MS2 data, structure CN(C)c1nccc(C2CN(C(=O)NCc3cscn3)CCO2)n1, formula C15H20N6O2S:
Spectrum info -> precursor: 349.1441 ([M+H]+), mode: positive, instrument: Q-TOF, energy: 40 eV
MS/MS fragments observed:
less abundant, 5-30%	207.124	184.055	165.090	164.082	154.098	141.013	137.095	136.087	124.087	72.044	70.029
abundant, >30%	235.120	209.140	166.098	138.103	98.006
Collision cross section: 171.9
